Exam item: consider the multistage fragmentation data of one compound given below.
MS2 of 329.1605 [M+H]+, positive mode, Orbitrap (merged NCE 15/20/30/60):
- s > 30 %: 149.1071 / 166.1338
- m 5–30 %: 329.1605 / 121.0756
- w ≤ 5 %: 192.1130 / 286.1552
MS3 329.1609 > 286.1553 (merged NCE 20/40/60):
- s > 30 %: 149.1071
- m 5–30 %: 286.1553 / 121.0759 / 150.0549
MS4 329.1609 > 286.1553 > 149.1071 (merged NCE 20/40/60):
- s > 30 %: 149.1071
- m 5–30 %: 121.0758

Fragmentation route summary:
C17H21N4O3+ -(CHNO)-> C16H20N3O2+ -(C7H7NO2)-> C9H13N2+
- Deduce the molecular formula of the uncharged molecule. C17H20N4O3
- Please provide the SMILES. Cn1nc(CNC(=O)Nc2ccc3c(c2)OCO3)c2c1CCCC2
